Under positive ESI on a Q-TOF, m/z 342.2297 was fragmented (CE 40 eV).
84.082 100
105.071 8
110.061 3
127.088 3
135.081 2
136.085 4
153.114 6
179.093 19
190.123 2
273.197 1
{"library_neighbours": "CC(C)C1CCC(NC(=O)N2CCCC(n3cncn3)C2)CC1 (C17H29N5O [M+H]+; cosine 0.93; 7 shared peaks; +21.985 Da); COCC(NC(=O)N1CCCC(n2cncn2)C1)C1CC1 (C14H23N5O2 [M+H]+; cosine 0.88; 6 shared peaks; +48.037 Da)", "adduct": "[M+H]+", "candidate_formulas": "C19H27N5O (+2.5 ppm), C14H27F4N5 (+6.3 ppm), C16H33F2NO2S (+7.1 ppm), C12H32N5O4P (+9.5 ppm); 17 CHNOPSFCl formulas within 10 ppm", "formula": "C19H27N5O", "diagnostic_ions": "84.082 = tetrahydropyridinium (piperidine type)", "rdbe": "9", "groups": "urea, benzene ring, piperidine", "smiles": "Cc1ccc(C(C)(C)CNC(=O)N2CCCC(n3cncn3)C2)cc1"}
